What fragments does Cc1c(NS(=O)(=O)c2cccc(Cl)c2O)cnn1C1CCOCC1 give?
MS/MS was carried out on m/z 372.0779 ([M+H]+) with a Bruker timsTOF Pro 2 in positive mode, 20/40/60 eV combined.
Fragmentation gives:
> 67.0549   0.02 [C5H7+]
> 81.0455   0.04 [C4H5N2+]
> 85.0656   0.05 [C5H9O+]
> 96.0560   0.07 [C4H6N3+]
> 97.0635   0.02
> 98.0717   0.12 [C4H8N3+]
> 110.0718   0.07 [C5H8N3+]
> 180.1136   0.04 [C9H14N3O+]
> 182.1295   0.19 [C9H16N3O+]
> 288.0210   0.17 [C10H11ClN3O3S+]
> 300.0210   0.15 [C11H11ClN3O3S+]
> 372.0788   1.00 [C15H19ClN3O4S+]
